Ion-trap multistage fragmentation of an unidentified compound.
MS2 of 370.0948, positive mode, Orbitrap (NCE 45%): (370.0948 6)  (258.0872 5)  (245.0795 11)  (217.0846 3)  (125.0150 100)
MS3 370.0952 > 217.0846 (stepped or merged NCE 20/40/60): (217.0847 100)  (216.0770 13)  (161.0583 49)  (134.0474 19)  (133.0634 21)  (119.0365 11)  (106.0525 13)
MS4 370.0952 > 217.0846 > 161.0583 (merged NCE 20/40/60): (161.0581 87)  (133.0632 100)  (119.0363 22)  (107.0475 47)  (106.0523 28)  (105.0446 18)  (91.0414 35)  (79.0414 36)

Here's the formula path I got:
C19H17ClN3O3+ -(C8H6ClO)-> C11H11N3O2+ -(C3H4O)-> C8H7N3O+
- Give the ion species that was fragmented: [M+H]+
- What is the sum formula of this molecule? C19H16ClN3O3
- Structure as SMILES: O=c1c(NCc2ccccc2Cl)nccn1-c1ccc2c(c1)OCCO2
